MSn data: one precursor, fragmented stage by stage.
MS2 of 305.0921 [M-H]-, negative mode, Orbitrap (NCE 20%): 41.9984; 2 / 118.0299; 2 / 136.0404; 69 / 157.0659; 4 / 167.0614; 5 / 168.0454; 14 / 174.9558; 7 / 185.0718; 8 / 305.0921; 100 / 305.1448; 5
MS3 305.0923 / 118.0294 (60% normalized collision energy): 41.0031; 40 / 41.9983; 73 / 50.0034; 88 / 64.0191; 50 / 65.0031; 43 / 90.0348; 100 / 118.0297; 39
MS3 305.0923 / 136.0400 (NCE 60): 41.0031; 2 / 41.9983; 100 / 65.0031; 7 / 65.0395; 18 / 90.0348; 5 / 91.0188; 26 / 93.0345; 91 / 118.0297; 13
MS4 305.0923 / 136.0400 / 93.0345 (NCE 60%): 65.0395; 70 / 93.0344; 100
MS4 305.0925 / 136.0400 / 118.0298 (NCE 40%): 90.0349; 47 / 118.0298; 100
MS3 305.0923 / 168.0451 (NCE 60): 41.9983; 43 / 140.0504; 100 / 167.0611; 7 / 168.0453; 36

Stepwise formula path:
C18H13N2O3-, minus C11H9NO2 gives C7H4NO-
C18H13N2O3-, minus C11H7NO gives C7H6NO2-, minus CHNO gives C6H5O-
C18H13N2O3-, minus C11H7NO gives C7H6NO2-, minus H2O gives C7H4NO-
C18H13N2O3-, minus C7H7NO2 gives C11H6NO-
State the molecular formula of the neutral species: C18H14N2O3. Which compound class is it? Benzenoids > Naphthalenes > Naphthols and derivatives. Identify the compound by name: HNASH. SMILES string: O=C(NN=Cc1c(O)ccc2ccccc12)c1ccccc1O.
